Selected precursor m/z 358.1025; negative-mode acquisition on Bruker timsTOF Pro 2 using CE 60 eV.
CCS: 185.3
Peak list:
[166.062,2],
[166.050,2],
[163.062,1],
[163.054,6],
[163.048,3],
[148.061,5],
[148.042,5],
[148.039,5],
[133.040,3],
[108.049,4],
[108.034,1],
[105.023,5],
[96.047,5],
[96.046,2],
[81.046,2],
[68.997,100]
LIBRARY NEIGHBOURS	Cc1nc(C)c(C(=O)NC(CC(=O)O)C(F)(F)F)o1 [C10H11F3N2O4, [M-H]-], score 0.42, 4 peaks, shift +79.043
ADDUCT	[M-H]-
FORMULA	C15H16F3N3O4
RDBE	8
SMILES	Cc1occc1-c1cc(NC(=O)N2CCC(O)(C(F)(F)F)CC2)no1
NAME	4-hydroxy-N-[5-(2-methylfuran-3-yl)-1,2-oxazol-3-yl]-4-(trifluoromethyl)piperidine-1-carboxamide
